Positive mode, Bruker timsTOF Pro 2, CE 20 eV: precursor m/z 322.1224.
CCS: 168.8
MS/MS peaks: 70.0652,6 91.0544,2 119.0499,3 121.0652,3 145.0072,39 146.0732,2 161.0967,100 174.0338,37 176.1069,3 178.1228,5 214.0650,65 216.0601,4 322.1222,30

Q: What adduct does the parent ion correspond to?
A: [M+H]+
Q: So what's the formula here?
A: C15H19N3O3S
Q: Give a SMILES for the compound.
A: COc1ccccc1C1CCN(S(=O)(=O)c2cn[nH]c2C)C1
